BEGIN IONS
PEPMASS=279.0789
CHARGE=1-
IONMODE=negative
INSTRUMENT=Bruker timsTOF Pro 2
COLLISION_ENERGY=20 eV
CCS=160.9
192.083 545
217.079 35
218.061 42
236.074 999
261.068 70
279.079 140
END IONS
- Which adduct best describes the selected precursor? [M-H]-
- Exact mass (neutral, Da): 280.0859
- Elemental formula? C13H13FN2O4
- Structure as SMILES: NC(=O)C(NC(=O)C1CC1C(=O)O)c1ccc(F)cc1
